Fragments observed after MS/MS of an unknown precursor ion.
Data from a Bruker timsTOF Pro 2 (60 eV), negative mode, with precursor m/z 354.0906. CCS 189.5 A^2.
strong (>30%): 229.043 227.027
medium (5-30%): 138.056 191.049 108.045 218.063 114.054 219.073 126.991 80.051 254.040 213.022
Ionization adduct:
[M-H]-
Which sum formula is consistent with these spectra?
C20H18ClNO3
Structure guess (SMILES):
O=C(NCc1oc2ccc(Cl)cc2c1-c1ccccc1)C1CCOC1
